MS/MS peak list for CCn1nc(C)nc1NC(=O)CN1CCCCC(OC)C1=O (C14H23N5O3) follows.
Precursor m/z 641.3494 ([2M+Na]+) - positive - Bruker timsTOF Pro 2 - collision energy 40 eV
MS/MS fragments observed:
major, >30%	332.1695
moderate, 5-30%	206.0799
Ion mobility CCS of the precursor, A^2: 252.3
